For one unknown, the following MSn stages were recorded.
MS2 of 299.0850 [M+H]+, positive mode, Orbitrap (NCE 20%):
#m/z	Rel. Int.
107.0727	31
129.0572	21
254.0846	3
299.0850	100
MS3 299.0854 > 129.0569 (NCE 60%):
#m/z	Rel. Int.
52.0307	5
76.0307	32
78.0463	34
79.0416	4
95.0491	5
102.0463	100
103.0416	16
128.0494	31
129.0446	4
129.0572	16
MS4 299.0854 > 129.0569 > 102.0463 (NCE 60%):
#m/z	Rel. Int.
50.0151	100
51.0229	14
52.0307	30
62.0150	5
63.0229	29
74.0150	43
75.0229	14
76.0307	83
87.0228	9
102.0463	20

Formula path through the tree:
C16H15N2O2S+ -(C7H8NO2S)-> C9H7N+ -(CHN)-> C8H6+
{"formula": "C16H14N2O2S", "smiles": "Cc1ccccc1NS(=O)(=O)c1cccc2ncccc12"}
